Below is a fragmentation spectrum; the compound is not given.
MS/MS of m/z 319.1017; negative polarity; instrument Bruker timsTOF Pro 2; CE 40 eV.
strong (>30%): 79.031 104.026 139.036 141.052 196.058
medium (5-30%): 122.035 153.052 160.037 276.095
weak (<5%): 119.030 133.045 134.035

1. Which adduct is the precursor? [M-H]-
2. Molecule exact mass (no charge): 320.1085
3. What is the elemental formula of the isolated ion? C15H13F2N4O2-
4. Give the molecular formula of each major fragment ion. 196.058 C10H8F2NO-; 141.052 C8H7F2-; 79.031 C4H3N2-
5. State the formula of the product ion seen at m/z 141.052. C8H7F2-
6. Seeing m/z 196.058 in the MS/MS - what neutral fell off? C5H5N3O
7. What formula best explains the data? C15H14F2N4O2
8. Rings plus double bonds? 10
9. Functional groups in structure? amide, benzene ring, aryl fluoride
10. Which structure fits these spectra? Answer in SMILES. n1ccnc(C(N)=O)c1C(=O)NCC(C)c1ccc(F)c(F)c1
